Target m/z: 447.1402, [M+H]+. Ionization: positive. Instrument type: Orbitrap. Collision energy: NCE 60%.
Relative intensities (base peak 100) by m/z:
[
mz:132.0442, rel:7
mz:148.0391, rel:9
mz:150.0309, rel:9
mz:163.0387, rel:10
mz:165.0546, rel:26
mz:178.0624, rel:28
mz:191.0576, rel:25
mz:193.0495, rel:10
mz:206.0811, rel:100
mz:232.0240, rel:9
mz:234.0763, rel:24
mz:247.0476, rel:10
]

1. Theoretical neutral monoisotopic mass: 446.1325
2. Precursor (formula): C21H23N2O9+
3. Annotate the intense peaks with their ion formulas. 247.0476 C12H9NO5+, 234.0763 C12H12NO4+, 206.0811 C11H12NO3+, 193.0495 C10H9O4+, 191.0576 C10H9NO3+, 178.0624 C10H10O3+, 165.0546 C9H9O3+, 163.0387 C9H7O3+
4. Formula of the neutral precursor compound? C21H22N2O9
5. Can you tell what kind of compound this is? Coumarins and derivatives
6. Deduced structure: C(=O)(C1=NOC2C(O)C=CC(O)C2(O)C1)N(C)c1cc2ccc(OC)c(OC)c2oc1=O
7. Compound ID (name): trichodermamide C
8. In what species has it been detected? Penicillium citrinum
